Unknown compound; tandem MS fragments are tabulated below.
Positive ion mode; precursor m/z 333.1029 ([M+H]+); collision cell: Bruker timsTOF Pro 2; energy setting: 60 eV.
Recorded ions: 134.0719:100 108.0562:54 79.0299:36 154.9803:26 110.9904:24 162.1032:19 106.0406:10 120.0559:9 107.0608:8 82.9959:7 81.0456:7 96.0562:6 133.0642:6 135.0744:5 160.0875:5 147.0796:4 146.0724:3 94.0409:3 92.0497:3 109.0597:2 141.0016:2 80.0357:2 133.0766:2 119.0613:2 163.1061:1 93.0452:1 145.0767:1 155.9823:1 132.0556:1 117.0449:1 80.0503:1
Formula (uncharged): C15H16N4O3S. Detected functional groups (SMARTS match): carboxylic acid, amide, aniline nitrogen, piperidine, thiophene, pyrimidine. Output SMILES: s1c(C(=O)O)ccc1C(=O)NC1CCCN(c2ncccn2)C1.
